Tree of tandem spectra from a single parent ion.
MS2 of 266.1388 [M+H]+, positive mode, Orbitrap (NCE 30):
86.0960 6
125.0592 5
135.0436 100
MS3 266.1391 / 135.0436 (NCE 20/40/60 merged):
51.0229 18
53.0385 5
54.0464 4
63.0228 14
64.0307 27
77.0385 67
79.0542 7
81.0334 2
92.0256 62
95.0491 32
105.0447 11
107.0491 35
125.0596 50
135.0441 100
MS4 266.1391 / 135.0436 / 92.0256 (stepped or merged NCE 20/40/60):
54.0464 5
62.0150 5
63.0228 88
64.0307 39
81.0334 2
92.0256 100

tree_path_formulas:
C14H20NO4+, minus C6H13NO2 gives C8H7O2+, minus C2H3O gives C6H4O+
formula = C14H19NO4
smiles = COc1cccc(C(=O)NC(CC(C)C)C(=O)O)c1
name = N-(3-methoxybenzoyl)leucine
